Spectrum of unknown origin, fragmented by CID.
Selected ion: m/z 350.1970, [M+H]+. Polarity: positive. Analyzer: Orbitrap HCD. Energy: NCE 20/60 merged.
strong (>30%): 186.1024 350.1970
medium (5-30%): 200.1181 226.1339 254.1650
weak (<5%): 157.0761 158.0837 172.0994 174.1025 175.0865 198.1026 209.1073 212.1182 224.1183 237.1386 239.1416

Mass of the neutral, [M+H]+ basis: 350.1970 - 1.0073 = 349.1897 Da
5 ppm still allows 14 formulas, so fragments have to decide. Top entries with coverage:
C12H27N7O3S +0.3 ppm, 42%
C20H23N5O -1.5 ppm, 100%
C12H25ClFN9 -2.4 ppm, 41%
C17H24FN5O2 -4.8 ppm, 95%
Since C20H23N5O explains more fragment intensity than any rival, it was chosen (-1.5 ppm, RDBE 12).
Which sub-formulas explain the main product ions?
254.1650 C16H20N3+, loss of C4H4N2O
226.1339 C14H16N3+, loss of C6H8N2O
212.1182 C13H14N3+, loss of C7H10N2O
200.1181 C12H14N3+, loss of C8H10N2O
186.1024 C11H12N3+, loss of C9H12N2O
174.1025 C10H12N3+, loss of C10H12N2O
158.0837 C10H10N2+, loss of C10H14N3O
Fragment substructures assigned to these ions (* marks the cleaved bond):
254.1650 *CC1CCN(c2ccc3c(C)cc(C)nc3n2)CC1
174.1025 *N(*)c1ccc2c(C)cc(C)nc2n1
158.0837 *c1ccc2c(C)cc(C)nc2n1
Formula C20H23N5O - structure Cc1cc(C)c2ccc(N3CCC(COc4cnccn4)CC3)nc2n1.
